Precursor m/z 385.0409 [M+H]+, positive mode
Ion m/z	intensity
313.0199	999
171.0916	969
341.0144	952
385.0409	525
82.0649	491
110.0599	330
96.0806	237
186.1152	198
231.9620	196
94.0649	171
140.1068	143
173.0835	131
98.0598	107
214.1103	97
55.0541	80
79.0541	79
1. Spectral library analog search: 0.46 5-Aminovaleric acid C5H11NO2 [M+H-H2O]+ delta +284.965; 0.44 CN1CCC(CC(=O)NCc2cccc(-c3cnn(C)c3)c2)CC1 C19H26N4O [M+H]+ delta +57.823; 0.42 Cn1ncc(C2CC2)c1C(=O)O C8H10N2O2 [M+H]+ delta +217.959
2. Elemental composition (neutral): C15H17IN2O2
3. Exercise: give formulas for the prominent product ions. 341.0144 C13H14IN2O+, 313.0199 C12H14IN2+, 171.0916 C11H11N2+, 110.0599 C6H8NO+, 82.0649 C5H8N+
4. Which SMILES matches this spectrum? O=C1C(N2CCOCC2)=CCCN1c1ccc(I)cc1
5. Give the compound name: 1-(4-Iodophenyl)-3-morpholino-5,6-dihydropyridin-2(1H)-one
6. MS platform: Orbitrap ID-X
7. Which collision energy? NCE 45
